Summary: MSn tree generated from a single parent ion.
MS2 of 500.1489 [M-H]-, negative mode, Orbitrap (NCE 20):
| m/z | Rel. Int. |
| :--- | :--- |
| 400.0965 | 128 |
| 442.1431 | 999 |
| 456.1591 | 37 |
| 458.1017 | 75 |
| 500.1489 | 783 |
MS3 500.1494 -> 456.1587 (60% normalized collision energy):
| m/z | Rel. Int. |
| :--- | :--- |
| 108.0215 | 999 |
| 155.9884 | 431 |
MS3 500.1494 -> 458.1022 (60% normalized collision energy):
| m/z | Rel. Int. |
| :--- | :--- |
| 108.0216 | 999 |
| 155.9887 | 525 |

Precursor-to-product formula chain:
C24H26N3O7S- -(CO2)-> C23H26N3O5S-
C24H26N3O7S- -(C3H6)-> C21H20N3O7S-
formula: C24H27N3O7S
smiles: CC(C)Oc1ccc(S(=O)(=O)N2CCN(c3ccc(-c4ncco4)c(OCC(=O)O)c3)CC2)cc1
name: Asapiprant
